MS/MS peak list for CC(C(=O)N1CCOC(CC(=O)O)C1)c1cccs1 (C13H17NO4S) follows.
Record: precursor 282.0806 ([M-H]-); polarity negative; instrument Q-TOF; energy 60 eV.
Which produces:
over 30% at m/z 96.0039 [C5H4S-].
5 to 30% at m/z 63.9626, 82.9955 [C4H3S-], 110.0197 [C6H6S-], 158.0611, 170.0603.
Ion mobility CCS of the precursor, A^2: 166.2
